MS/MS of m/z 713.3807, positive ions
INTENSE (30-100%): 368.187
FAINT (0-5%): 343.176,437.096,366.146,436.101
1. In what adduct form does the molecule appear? [2M+Na]+
2. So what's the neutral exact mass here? 345.1965
3. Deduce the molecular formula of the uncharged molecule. C18H24FN5O
4. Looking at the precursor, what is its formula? C36H48F2N10NaO2+
5. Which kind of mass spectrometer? Bruker timsTOF Pro 2
6. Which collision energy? 20 eV
7. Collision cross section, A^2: 264.8
